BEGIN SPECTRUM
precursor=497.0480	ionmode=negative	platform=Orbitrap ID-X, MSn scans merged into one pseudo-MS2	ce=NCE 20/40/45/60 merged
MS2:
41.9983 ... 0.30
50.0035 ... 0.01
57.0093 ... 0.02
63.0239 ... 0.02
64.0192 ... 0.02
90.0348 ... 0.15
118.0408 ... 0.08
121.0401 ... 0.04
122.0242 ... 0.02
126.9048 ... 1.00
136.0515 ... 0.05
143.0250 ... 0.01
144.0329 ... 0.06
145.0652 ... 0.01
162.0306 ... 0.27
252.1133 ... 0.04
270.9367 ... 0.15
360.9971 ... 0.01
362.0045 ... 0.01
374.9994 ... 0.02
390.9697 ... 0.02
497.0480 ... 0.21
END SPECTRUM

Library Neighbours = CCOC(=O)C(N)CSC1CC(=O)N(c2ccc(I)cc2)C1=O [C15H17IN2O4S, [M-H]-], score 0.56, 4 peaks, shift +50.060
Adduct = [M-H]-
Neutral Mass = 498.0553
Formula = C22H19IN4O2
Fragments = 270.9367 C8H4IN2O-; 252.1133 C15H14N3O-; 162.0306 C7H4N3O2-; 136.0515 C6H6N3O-; 126.9048 I-; 118.0408 C6H4N3-; 90.0348 C6H4N-; 41.9983 CNO-
Diagnostic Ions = 126.9048 = iodide; 41.9983 = cyanate
Smiles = Cc1ccc(C2Nc3ccc(I)cc3C(=O)N2NC(=O)c2ccncc2)c(C)c1
